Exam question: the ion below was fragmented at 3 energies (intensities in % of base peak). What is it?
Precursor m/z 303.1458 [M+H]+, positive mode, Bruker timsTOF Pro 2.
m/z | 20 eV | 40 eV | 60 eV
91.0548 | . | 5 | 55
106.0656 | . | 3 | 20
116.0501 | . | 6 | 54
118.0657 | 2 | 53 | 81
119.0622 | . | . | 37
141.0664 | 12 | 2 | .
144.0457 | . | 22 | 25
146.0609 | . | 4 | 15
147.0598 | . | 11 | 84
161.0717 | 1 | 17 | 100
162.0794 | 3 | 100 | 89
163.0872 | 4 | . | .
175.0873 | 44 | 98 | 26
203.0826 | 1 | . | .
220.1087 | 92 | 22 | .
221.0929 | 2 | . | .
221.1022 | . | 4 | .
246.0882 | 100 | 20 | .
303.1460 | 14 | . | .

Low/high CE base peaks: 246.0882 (C12H12N3O3+) / 161.0717 (C9H9N2O+).
{"fragments": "246.0882 C12H12N3O3+; 220.1087 C11H14N3O2+; 175.0873 C10H11N2O+; 162.0794 C9H10N2O+; 161.0717 C9H9N2O+; 146.0609 C9H8NO+; 144.0457 C9H6NO+; 141.0664 C6H9N2O2+", "formula": "C15H18N4O3", "smiles": "CN1Cc2c(NCC(=O)NC(=O)NC3CC3)cccc2C1=O"}
